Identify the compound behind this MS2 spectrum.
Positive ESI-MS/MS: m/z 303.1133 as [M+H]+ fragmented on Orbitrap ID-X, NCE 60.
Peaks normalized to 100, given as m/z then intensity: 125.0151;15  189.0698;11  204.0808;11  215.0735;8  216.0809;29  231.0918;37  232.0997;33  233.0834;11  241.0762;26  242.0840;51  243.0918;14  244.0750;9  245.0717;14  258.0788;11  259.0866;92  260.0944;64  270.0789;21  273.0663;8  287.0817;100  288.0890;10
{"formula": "C19H14N2O2", "groups": "methoxy; nitrile; benzene ring; pyridine; furan", "smiles": "o1cccc1-c1c(C#N)c(OC)nc2c1CCc1ccccc1-2"}
